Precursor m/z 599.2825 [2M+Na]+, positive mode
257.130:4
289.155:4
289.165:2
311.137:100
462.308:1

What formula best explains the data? C16H20N2O3. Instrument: Bruker timsTOF Pro 2. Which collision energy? stepped 20/40/60 eV. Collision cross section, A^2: 224.5.
